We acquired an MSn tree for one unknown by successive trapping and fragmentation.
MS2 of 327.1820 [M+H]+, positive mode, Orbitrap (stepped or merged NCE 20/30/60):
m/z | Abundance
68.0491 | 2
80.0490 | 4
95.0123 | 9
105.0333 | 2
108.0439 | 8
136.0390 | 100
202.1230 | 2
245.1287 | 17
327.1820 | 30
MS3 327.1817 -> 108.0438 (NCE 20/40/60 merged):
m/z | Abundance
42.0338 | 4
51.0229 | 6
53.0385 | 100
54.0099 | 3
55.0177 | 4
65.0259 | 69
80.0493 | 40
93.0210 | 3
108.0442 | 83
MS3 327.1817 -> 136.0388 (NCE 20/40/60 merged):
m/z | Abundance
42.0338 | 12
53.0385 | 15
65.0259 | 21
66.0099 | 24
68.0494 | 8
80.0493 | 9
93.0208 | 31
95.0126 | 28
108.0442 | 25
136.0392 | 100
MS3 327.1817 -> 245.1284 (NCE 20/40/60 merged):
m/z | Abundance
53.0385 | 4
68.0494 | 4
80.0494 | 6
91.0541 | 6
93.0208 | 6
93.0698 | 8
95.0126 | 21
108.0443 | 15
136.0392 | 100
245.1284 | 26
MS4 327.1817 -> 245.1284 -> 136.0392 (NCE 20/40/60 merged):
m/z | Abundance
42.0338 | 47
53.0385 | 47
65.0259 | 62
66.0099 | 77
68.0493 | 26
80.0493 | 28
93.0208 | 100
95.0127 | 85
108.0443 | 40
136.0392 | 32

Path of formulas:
C18H23N4O2+ -(C12H17N3O)-> C6H6NO+
C18H23N4O2+ -(C11H17N3)-> C7H6NO2+
C18H23N4O2+ -(C4H6N2)-> C14H17N2O2+ -(C7H11N)-> C7H6NO2+
1. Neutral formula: C18H22N4O2
2. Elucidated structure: COc1ncccc1C(=O)N1C2CCC1CC(n1cc(C)cn1)C2
